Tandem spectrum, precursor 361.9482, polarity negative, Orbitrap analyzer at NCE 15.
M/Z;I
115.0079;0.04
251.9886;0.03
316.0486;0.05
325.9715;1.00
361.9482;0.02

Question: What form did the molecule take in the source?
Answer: [M+Cl]-
Question: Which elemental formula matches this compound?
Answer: C10H10BrN5OS
Question: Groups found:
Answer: amide; thioether; benzene ring; aryl bromide
Question: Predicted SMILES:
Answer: Cn1nnnc1SCC(=O)Nc1cccc(Br)c1
